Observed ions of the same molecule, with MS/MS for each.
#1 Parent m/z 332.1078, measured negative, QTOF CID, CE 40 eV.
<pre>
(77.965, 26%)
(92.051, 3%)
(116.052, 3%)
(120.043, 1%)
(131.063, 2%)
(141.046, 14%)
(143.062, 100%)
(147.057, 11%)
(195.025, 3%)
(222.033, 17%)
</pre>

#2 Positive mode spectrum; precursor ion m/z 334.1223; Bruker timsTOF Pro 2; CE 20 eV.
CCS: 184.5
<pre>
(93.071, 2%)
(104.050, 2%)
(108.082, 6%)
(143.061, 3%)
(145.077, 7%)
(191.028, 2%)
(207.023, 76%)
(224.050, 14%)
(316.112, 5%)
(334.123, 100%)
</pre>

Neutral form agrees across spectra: 333.1151 from 332.1078 as [M-H]-, 333.1150 from 334.1223 as [M+H]+.
Question: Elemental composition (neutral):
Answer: C16H19N3O3S
Question: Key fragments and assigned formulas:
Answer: from the [M-H]- precursor, 222.033 C9H8N3O2S-, 143.062 C9H7N2-, 141.046 C9H5N2-, 77.965 NO2S-
Question: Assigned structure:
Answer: O=S(=O)(NC1CC(O)C12CCC2)c1cnn(-c2ccccc2)c1
